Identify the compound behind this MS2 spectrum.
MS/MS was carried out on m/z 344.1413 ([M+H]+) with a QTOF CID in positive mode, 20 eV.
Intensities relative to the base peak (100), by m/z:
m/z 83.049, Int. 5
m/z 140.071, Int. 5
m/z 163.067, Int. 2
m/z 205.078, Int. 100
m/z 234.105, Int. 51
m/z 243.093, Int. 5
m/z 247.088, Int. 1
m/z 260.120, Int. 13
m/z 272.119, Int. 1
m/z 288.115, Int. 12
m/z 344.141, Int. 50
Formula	C18H18FN3O3
Smiles	c1(-c2nnc(C3(C)CN(C(=O)C(C)OCC#C)C3)o2)cccc(F)c1
Name	1-{3-[5-(3-fluorophenyl)-1,3,4-oxadiazol-2-yl]-3-methylazetidin-1-yl}-2-(prop-2-yn-1-yloxy)propan-1-one
